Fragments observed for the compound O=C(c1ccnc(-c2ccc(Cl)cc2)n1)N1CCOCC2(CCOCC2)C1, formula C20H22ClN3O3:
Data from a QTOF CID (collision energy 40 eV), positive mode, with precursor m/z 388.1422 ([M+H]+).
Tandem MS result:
81.0702;112 (C6H9+)
189.0221;923 (C10H6ClN2+)
191.0376;427 (C10H8ClN2+)
216.0330;228 (C11H7ClN3+)
260.0594;1000 (C13H11ClN3O+)
290.0703;108
Ion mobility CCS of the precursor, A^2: 192.9
